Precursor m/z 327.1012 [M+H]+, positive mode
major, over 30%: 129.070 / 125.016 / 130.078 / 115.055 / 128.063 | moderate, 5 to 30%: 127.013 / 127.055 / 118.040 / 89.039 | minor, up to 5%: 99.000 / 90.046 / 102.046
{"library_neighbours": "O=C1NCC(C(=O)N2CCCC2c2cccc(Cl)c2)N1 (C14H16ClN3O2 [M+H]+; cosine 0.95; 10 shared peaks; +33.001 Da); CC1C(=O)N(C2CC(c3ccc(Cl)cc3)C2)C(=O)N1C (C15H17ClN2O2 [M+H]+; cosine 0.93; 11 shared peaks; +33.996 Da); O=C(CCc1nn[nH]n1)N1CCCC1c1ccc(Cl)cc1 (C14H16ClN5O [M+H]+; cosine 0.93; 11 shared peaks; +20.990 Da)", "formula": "C17H15ClN4O", "fragments": "130.078 C10H10+; 129.070 C10H9+; 128.063 C10H8+; 125.016 C7H6Cl+; 115.055 C9H7+", "rdbe": "12", "smiles": "O=C(NC(c1ccc(Cl)cc1)C1CC1)c1nccn2ccnc12", "instrument": "Bruker timsTOF Pro 2", "collision_energy": "60 eV", "ccs": "183.4"}
